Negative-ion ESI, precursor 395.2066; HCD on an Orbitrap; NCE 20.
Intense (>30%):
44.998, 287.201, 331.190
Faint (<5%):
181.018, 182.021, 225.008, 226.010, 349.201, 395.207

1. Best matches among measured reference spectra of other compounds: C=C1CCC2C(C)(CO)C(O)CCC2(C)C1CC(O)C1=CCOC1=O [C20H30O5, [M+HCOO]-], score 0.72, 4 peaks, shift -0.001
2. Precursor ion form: [M+HCOO]-
3. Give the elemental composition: C20H30O5
4. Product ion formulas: 331.190 C20H27O4-; 287.201 C19H27O2-; 44.998 CHO2-
5. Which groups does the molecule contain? lactone; alcohol
6. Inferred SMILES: C=C1CCC2C(C)(CO)C(O)CCC2(C)C1CC=C1C(=O)OCC1O
7. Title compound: Andrographolide
8. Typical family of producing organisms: Acanthaceae
